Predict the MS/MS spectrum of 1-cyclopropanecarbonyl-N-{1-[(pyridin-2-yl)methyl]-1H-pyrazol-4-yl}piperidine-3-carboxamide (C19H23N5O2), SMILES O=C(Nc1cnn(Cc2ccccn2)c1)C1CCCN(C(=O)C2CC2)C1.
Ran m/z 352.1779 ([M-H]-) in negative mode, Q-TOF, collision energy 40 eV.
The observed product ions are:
{"peaks": [[81.033, 3, "C5H5O-"], [108.021, 100, "C4H2N3O-"], [110.061, 11, "C6H8NO-"], [260.127, 9, "C13H16N4O2-"], [352.179, 4, "C19H22N5O2-"]]}
